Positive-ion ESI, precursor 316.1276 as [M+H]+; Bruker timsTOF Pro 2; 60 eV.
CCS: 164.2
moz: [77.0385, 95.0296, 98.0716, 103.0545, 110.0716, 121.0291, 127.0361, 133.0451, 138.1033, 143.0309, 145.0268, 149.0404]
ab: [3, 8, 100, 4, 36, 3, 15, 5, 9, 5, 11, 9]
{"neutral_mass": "315.1195", "precursor_ion": "C14H17F3N3O2+", "fragments": "145.0268 C7H4F3+, 110.0716 C5H8N3+, 103.0545 C8H7+, 98.0716 C4H8N3+, 77.0385 C6H5+", "diagnostic_ions": "77.0385 = phenyl", "formula": "C14H16F3N3O2", "rdbe": "7", "groups": "alcohol; benzene ring; trifluoromethyl", "smiles": "Cc1nc(C)n(CC(O)COc2ccccc2C(F)(F)F)n1"}
